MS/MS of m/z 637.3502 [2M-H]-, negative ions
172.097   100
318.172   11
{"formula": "C18H25NO4", "smiles": "Cc1ccc(C)c(CC(=O)N(CCC(=O)O)C2CCOCC2)c1", "instrument": "Bruker timsTOF Pro 2", "collision_energy": "40 eV", "ccs": "255.2"}
